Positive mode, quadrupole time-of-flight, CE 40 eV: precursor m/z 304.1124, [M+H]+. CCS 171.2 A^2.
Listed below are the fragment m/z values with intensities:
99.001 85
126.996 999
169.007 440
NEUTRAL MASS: 303.1041
FORMULA: C15H17N3O2S
SMILES: CC(=O)Nc1nc(C(=O)N(C)c2cc(C)cc(C)c2)cs1
